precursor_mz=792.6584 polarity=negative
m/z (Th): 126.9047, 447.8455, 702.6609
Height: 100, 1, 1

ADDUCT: [M+HCOO]-
FORMULA: C14H8I4O4
DIAGNOSTIC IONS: 126.9047 = iodide
RDBE: 9
CLASS: Benzenoids > Benzene and substituted derivatives > Diphenylethers
NAME: Tetrac
SMILES: O=C(O)Cc1cc(I)c(Oc2cc(I)c(O)c(I)c2)c(I)c1
INSTRUMENT: Orbitrap ID-X, MSn scans merged into one pseudo-MS2
COLLISION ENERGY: merged NCE 15/20/40/60
